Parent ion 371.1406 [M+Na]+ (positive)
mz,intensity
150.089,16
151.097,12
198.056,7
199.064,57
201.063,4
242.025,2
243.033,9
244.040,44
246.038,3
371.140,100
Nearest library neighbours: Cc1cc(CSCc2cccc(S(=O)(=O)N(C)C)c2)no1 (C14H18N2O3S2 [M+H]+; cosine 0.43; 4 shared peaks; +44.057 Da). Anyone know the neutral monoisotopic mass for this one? 348.1508. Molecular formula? C18H24N2O3S. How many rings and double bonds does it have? 8. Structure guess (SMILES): Cc1ccc(-c2nc(CS(=O)C(C)C(=O)NC(C)(C)C)co2)cc1. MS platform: Bruker timsTOF Pro 2. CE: 20 eV. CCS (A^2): 191.5.
